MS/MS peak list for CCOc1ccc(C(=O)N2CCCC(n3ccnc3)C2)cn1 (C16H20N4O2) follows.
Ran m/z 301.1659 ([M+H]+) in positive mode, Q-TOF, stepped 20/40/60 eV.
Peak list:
Large: 122.0246 [C6H4NO2+],150.0558 [C8H8NO2+],233.1291 [C13H17N2O2+],301.1660 [C16H21N4O2+]. Medium: 94.0295 [C5H4NO+]. Small: 66.0341 [C4H4N+].
